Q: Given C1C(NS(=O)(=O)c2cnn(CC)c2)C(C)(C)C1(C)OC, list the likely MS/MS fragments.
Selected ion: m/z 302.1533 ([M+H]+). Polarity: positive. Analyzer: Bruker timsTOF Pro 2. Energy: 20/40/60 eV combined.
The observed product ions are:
strong (>30%): 302.154 [C13H24N3O3S+] 176.049
medium (5-30%): 97.076 [C5H9N2+] 148.018 [C3H6N3O2S+] 69.045 [C3H5N2+] 95.086 [C7H11+] 130.991 [C3H3N2O2S+]
weak (<5%): 67.054 [C5H7+] 159.022 [C5H7N2O2S+] 79.980 [H2NO2S+] 178.046 93.070 [C7H9+]
Ion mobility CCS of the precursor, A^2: 178.8
